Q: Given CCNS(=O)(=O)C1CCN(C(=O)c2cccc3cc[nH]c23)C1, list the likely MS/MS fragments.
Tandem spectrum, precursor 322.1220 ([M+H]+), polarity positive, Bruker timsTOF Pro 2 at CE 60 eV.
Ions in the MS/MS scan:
strong (>30%): 116.051 [C8H6N+]
medium (5-30%): 144.046 [C9H6NO+] 89.040
